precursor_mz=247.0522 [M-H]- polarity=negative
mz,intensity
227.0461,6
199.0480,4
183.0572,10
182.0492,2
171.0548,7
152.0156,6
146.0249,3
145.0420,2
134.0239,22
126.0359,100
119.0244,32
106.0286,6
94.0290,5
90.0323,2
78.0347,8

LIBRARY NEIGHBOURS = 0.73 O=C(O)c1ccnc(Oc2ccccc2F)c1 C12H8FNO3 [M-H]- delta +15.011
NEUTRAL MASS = 248.0597
FORMULA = C12H9FN2O3
SMILES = O=C(Nc1cccc(O)c1F)c1ncccc1O
INSTRUMENT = Bruker timsTOF Pro 2
COLLISION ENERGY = 40 eV
CCS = 158.9
